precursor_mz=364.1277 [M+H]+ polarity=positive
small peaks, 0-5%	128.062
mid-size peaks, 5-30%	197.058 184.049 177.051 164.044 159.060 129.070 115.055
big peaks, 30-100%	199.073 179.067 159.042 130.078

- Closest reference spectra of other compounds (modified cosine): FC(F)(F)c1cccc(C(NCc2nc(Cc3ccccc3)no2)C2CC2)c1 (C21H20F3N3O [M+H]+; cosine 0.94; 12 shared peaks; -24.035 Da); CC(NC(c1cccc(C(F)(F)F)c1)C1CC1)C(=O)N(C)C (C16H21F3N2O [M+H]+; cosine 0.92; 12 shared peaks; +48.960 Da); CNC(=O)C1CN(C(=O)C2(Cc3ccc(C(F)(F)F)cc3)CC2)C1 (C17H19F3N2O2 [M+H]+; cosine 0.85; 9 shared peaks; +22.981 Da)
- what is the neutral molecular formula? C18H16F3N3O2
- Give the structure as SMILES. FC(F)(F)c1cccc(C(NCc2nc(-c3ccco3)no2)C2CC2)c1
- Name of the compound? [(S)-cyclopropyl[3-(trifluoromethyl)phenyl]methyl]({[3-(furan-2-yl)-1,2,4-oxadiazol-5-yl]methyl})amine
- Instrument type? Bruker timsTOF Pro 2
- Collision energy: 40 eV
- CCS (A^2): 176.3
